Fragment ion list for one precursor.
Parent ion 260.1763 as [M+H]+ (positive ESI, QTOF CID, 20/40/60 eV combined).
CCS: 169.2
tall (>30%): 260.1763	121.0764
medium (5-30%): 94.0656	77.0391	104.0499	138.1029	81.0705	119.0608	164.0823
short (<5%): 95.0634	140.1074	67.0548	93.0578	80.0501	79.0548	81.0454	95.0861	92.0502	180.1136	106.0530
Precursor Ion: C15H22N3O+
Formula: C15H21N3O
Rdbe: 7
Groups: amide, imidazole
Smiles: O=C(CC1CCC2CC12)NC1CCc2[nH]cnc2C1
